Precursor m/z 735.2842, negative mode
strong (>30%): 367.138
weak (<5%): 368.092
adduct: [2M-H]-
formula: C20H18F2N4O
precursor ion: C40H35F4N8O2-
instrument: Bruker timsTOF Pro 2
collision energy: 20 eV
ccs: 265.7
